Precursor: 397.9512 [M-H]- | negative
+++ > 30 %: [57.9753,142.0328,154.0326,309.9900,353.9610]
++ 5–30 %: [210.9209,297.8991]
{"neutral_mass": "398.9598", "formula": "C15H14BrNO3S2", "groups": "carboxylic acid, lactam, thioether, benzene ring, aryl bromide", "smiles": "c1cc(Br)ccc1C=C1SC(=S)N(C(C(=O)O)C(C)C)C1=O", "name": "BH3I-1", "instrument": "Orbitrap ID-X", "collision_energy": "NCE 15%"}
